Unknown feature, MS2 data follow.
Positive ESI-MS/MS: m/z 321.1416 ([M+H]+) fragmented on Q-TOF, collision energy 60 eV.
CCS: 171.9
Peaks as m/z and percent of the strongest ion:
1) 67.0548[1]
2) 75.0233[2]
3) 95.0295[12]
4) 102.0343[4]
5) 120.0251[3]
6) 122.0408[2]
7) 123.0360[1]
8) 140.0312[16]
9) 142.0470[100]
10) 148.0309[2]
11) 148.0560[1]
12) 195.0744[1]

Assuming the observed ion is [M+H]+, M is 321.1416 - 1.0073 = 320.1343 Da.
Within 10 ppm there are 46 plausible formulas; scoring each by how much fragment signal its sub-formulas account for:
C10H18F2N8S 0.0 ppm, 99%
C14H19F3N2O3 -1.4 ppm, 95%
C17H18F2N2O2 +2.2 ppm, 99%
C10H15F3N8O +7.0 ppm, 99%
C14H22F2N2O2S -8.4 ppm, 94%
The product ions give C17H18F2N2O2 and C10H18F2N8S the same support; formula: C17H18F2N2O2 (+2.2 ppm, RDBE 9).
Main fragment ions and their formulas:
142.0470 C7H6F2N+, loss of C10H13NO2
140.0312 C7H4F2N+, loss of C10H15NO2
102.0343 C7H4N+, loss of C10H15F2NO2
95.0295 C6H4F+, loss of C11H15FN2O2
Annotation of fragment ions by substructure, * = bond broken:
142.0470 *CN(*)c1c(F)cccc1F
140.0312 *CN(*)c1c(F)cccc1F
Solution: 2-(cyclopent-2-en-1-yl)-N-[1-(2,6-difluorophenyl)-2-oxopyrrolidin-3-yl]acetamide (C17H18F2N2O2), SMILES O=C(CC1C=CCC1)NC1CCN(c2c(F)cccc2F)C1=O.
